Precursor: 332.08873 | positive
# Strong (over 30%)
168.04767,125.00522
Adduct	[M+H]+
Formula	C16H17N3OS2
Fragments	168.04767 C8H10NOS+, 125.00522 C6H5OS+
Smiles	Cc1csc(C(=O)NCCn2nc(-c3cccs3)cc2C)c1
Instrument	Orbitrap ID-X
Collision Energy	NCE 60%
